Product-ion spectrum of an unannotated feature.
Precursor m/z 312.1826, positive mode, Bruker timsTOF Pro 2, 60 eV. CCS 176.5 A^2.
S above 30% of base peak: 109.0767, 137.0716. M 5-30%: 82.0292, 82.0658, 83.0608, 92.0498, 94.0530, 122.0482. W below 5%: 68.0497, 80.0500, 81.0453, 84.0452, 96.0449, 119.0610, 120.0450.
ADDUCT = [M+H]+
FORMULA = C17H21N5O
SMILES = CCc1nn(C)cc1C(=O)Nc1nc2cc(C)ccc2n1CC
